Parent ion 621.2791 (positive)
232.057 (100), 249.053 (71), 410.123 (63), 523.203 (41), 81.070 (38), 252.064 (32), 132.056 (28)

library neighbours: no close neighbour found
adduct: [M+H]+
candidate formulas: C33H35F3N6O3 (-0.7 ppm), C28H52ClF2O4PS2 (+2.7 ppm), C34H46ClFO5S (-3.3 ppm), C26H48F3N2O5PS2 (+3.8 ppm); 319 CHNOPSFCl formulas within 5 ppm
formula: C33H35F3N6O3
fragments: 410.123 C21H15F3N5O+, 132.056 C7H6N3+, 81.070 C6H9+
rdbe: 18
name: IRAK inhibitor 4
smiles: CC(C)CCNC(=O)c1ccc2c(c1)nc(Nc1n[nH]c3ccc(-c4ccccc4OC(F)(F)F)cc13)n2C1CCC(O)CC1
instrument: Orbitrap ID-X
collision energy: 60% (normalized)
